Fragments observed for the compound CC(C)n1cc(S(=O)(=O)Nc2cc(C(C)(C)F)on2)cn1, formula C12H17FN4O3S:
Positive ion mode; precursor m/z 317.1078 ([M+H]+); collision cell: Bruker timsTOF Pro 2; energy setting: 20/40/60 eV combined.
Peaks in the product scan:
83.024 9 C3H3N2O+
130.992 100
132.987 5
173.039 37
255.055 14 C9H11N4O3S+
297.102 51 C12H17N4O3S+
299.099 4 C12H16FN4O2S+
317.108 36 C12H18FN4O3S+
CCS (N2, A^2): 175.7
